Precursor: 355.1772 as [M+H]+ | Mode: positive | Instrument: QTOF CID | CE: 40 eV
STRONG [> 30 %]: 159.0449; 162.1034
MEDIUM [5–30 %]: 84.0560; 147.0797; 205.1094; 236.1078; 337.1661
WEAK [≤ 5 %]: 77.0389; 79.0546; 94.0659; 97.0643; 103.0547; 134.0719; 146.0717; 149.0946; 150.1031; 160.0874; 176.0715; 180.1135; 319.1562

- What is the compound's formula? C19H22N4O3
- Predicted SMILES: Cc1ccc2oc(C(=O)NCC3CC(c4nncn4C)CC3O)cc2c1
